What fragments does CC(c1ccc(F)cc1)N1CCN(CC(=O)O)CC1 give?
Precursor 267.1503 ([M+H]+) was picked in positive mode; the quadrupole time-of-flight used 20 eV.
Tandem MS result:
99.092 (12, C5H11N2+), 103.055 (6), 123.061 (100, C8H8F+), 143.082 (2, C6H11N2O2+), 145.098 (86, C6H13N2O2+), 267.151 (9, C14H20FN2O2+)
Ion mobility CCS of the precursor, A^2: 159.4
